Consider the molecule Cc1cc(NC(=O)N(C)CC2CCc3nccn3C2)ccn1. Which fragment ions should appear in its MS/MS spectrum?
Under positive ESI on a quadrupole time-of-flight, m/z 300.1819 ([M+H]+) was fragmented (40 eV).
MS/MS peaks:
# BIG PEAKS (30-100%)
135.056
# MID-SIZE PEAKS (5-30%)
121.077 166.134
# SMALL PEAKS (0-5%)
123.091 133.076 135.092
Collision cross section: 168.8
